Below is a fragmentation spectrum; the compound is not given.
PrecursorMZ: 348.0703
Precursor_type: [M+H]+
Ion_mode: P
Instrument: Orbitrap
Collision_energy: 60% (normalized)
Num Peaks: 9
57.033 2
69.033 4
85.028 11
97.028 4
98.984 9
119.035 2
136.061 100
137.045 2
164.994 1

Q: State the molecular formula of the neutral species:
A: C10H14N5O7P
Q: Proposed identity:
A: 3'-Adenylic acid
Q: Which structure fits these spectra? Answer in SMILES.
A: Nc1ncnc2c1ncn2C1OC(CO)C(OP(=O)(O)O)C1O
